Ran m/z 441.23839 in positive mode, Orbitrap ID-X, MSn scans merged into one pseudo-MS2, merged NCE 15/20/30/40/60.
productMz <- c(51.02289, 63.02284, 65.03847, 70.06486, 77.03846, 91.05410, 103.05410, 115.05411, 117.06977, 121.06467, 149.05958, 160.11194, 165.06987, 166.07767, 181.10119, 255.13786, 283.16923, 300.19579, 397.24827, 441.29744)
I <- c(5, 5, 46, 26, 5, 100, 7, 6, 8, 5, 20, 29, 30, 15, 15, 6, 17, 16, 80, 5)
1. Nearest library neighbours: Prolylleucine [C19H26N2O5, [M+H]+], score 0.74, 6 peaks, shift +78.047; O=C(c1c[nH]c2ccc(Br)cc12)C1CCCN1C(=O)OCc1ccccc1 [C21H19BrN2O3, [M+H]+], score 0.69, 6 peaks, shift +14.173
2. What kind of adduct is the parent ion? [M+H]+
3. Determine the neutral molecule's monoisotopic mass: 440.2311
4. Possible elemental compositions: C25H32N2O5 (0.0 ppm), C21H28F4N6 (-0.1 ppm), C21H36F3O4P (+1.8 ppm), C15H33FN8O4S (-4.2 ppm); 51 CHNOPSFCl formulas within 5 ppm
5. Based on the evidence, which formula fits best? C25H32N2O5
6. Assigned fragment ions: 397.24827 C24H33N2O3+; 160.11194 C11H14N+; 149.05958 C9H9O2+; 117.06977 C9H9+; 103.05410 C8H7+; 91.05410 C7H7+; 70.06486 C4H8N+; 65.03847 C5H5+
7. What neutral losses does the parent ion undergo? CO2 (carbon dioxide) to 397.24827
8. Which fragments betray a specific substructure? 91.05410 = benzyl/tropylium, 77.03846 = phenyl, 70.06486 = pyrrolinium (proline/pyrrolidine immonium)
9. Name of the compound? BENZYL 2-{[2-(3,4-DIETHOXYPHENYL)ETHYL]CARBAMOYL}PYRROLIDINE-1-CARBOXYLATE
10. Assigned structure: CCOc1ccc(CCNC(=O)C2CCCN2C(=O)OCc2ccccc2)cc1OCC
